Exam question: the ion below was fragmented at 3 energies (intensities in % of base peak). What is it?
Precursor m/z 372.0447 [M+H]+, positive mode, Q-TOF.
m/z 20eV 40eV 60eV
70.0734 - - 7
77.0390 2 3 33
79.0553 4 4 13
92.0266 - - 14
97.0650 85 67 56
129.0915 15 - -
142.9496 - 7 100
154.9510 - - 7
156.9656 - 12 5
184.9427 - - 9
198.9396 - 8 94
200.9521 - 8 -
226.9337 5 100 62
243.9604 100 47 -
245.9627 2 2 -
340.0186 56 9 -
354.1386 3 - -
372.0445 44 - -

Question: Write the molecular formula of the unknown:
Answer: C15H18BrNO5
Question: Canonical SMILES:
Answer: COCC1(NC(=O)c2cc(Br)cc(C(=O)O)c2)CCOCC1
